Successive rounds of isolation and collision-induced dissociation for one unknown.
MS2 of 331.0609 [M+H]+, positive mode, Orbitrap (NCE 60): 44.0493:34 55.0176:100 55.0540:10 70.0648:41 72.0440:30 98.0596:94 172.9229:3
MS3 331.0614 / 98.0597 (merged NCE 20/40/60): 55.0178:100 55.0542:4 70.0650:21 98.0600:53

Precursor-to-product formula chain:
C14H17Cl2N2O3+, minus C9H9Cl2NO2 gives C5H8NO+
1. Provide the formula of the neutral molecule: C14H16Cl2N2O3
2. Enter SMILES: O=C1CCCC(C(=O)NCCOc2cccc(Cl)c2Cl)N1
